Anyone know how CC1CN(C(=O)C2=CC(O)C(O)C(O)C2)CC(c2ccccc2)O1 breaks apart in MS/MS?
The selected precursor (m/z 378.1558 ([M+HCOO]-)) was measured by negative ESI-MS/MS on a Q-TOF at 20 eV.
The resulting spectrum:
93.0328 3
119.0487 6
261.1338 4
288.1205 16
296.1284 100
315.1448 2
332.1473 16
378.1574 57
